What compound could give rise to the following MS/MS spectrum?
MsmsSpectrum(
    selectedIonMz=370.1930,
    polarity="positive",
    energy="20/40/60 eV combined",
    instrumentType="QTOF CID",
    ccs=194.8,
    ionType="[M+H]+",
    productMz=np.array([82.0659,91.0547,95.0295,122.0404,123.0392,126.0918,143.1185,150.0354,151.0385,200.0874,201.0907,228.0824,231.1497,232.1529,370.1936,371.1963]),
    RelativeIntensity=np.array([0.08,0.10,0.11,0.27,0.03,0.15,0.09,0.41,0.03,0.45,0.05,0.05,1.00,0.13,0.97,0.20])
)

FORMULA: C21H24FN3O2
SMILES: NC(=O)CC1CCN(C(C(=O)Nc2ccc(F)cc2)c2ccccc2)CC1
